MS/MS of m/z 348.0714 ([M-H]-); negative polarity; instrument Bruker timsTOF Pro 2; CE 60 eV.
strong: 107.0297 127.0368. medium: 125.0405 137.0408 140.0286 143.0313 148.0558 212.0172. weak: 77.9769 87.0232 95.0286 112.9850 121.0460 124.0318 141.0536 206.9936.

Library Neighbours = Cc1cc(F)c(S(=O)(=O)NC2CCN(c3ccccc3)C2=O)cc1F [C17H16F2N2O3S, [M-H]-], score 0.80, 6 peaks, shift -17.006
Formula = C14H17F2NO5S
Smiles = Cc1cc(F)c(S(=O)(=O)N2CC(C)(C)OCC2C(=O)O)cc1F
